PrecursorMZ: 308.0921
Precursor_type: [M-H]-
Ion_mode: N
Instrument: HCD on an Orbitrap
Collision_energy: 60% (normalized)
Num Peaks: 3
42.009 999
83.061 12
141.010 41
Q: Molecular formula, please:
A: C13H16ClN5O2
Q: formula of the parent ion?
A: C13H15ClN5O2-
Q: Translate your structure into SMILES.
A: CCCn1nnnc1NC(=O)COc1ccc(Cl)cc1C
